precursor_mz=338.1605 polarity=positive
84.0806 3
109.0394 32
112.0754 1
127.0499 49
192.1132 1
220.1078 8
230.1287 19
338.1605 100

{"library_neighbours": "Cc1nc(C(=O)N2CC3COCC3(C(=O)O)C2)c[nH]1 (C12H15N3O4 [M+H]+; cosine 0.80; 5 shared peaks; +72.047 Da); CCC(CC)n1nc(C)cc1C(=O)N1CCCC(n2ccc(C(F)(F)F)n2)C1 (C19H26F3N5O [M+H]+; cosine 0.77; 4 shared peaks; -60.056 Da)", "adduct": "[M+H]+", "neutral_mass": "337.1539", "candidate_formulas": "C15H23ClF3N3 (-0.1 ppm), C18H19N5O2 (-1.9 ppm), C10H21ClFN9O (-2.8 ppm), C12H24ClF4N3O (-3.5 ppm); 19 CHNOPSFCl formulas within 5 ppm", "formula": "C18H19N5O2", "fragments": "230.1287 C13H16N3O+, 109.0394 C5H5N2O+", "smiles": "o1nc(-c2ccccc2)nc1C1CN(C(=O)c2cc(C)[nH]n2)CC1C", "instrument": "Orbitrap ID-X", "collision_energy": "NCE 20"}
